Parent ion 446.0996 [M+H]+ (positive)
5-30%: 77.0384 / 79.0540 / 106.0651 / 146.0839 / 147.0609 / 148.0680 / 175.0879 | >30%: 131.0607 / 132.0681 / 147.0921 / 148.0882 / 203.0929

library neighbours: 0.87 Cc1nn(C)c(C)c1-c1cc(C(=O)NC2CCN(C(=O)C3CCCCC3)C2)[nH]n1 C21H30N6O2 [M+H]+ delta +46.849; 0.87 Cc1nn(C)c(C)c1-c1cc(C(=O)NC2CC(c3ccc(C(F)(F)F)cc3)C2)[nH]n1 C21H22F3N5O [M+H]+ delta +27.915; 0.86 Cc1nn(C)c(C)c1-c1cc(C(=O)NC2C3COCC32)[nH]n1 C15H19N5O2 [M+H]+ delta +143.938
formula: C20H21BrFN5O
fragments: 203.0929 C10H11N4O+; 147.0609 C10H8F+; 77.0384 C6H5+
groups: amide, benzene ring, pyrazole, aryl fluoride, aryl bromide
smiles: Cc1nn(C)c(C)c1-c1cc(C(=O)NC2CC(c3ccc(F)c(Br)c3)C2)[nH]n1
instrument: Bruker timsTOF Pro 2
collision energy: 60 eV
ccs: 215.5
